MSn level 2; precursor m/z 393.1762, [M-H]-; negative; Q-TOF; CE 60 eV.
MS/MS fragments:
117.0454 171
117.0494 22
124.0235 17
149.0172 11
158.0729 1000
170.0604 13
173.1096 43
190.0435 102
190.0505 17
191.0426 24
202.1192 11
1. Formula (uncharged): C22H26N4OS
2. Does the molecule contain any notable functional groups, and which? amide, thioether, benzene ring
3. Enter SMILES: CCC(C)c1ccccc1NC(=O)C(C)Sc1nnc(C)n1-c1ccccc1
